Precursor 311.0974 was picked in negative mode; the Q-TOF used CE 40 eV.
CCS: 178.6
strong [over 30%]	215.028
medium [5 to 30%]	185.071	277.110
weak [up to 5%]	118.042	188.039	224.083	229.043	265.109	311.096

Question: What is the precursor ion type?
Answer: [M-H]-
Question: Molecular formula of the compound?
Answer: C16H16N4OS
Question: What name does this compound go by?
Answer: 5-methyl-2-{[(1-methyl-1H-imidazol-2-yl)methyl]sulfanyl}-6-phenyl-1,4-dihydropyrimidin-4-one
Question: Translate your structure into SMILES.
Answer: Cc1c(-c2ccccc2)[nH]c(SCc2nccn2C)nc1=O
